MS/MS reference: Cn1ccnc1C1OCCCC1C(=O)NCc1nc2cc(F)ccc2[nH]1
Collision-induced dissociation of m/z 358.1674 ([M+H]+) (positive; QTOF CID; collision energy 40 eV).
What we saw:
BEGIN PEAKS
193.0978: 100%
167.1186: 55%
149.0518: 15%
149.1080: 12%
147.0924: 11%
111.0445: 10%
165.0667: 9%
175.0872: 8%
121.0767: 8%
109.0403: 7%
149.0715: 6%
192.0572: 5%
192.1144: 4%
165.1030: 3%
122.0840: 3%
137.0720: 3%
END PEAKS
